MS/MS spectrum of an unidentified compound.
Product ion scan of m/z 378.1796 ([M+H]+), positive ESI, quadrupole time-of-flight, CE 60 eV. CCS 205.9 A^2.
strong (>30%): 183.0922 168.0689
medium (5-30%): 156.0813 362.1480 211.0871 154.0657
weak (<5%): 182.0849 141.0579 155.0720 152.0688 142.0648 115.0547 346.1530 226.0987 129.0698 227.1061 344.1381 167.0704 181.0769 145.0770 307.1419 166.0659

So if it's [M+H]+, the molecule itself is 378.1796 - 1.0073 = 377.1723 Da.
Formula: C20H22F3N3O, +2.2 ppm, RDBE 10 (one of 73 candidates at 10 ppm).
Top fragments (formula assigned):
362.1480 C19H19F3N3O+, loss of CH4
211.0871 C13H11N2O+, loss of C7H12F3N
183.0922 C12H11N2+, loss of C8H12F3NO
156.0813 C11H10N+, loss of C9H13F3N2O
155.0720 C11H9N+, loss of C9H14F3N2O
154.0657 C11H8N+, loss of C9H15F3N2O
141.0579 C7H8FNO+, loss of C13H15F2N2
Matched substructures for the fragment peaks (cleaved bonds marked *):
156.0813 *c1ccc(-c2cncc(*)c2)cc1
155.0720 *c1ccc(-c2cncc(*)c2)cc1
154.0657 *c1ccc(-c2cncc(*)c2)cc1
Formula C20H22F3N3O - structure CN(C)c1ccc(-c2cncc(C(=O)N3CCC(C(F)(F)F)CC3)c2)cc1.
